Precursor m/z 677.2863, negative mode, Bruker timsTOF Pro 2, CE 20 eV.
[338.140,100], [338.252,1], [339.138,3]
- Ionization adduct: [2M-H]-
- Determine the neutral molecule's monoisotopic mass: 339.1471
- Which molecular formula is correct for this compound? C20H21NO4
- Main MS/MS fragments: 338.140 C20H20NO4-
